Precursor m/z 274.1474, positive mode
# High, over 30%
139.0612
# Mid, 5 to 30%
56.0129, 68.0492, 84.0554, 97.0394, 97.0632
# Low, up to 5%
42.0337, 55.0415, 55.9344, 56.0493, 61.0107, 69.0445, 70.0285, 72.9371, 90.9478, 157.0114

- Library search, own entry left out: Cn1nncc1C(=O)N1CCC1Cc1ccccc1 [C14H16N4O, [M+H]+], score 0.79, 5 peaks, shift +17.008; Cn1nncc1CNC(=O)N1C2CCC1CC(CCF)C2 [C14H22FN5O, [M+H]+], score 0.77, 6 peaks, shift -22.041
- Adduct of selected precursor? [M+H]+
- Identify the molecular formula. C11H17F2N5O
- Assigned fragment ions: 139.0612 C5H7N4O+; 97.0632 C4H7N3+; 97.0394 C4H5N2O+; 84.0554 C3H6N3+; 56.0129 C2H2NO+
- Detected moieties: urea
- Output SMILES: Cn1nncc1CNC(=O)NC1CCC(F)(F)CC1
- Which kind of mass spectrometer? Orbitrap ID-X
- CE: 60% (normalized)
